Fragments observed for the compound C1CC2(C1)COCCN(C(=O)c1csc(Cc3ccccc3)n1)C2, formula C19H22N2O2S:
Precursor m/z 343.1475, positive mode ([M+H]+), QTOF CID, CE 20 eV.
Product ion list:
| m/z | rel. int. |
|---|---|
| 124.1125 | 9 |
| 201.0482 | 2 |
| 202.0327 | 29 |
| 220.0434 | 22 |
| 245.0749 | 94 |
| 246.0588 | 4 |
| 263.0855 | 46 |
| 297.1316 | 6 |
| 298.1352 | 6 |
| 343.1481 | 100 |
Ion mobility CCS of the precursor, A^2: 183.4
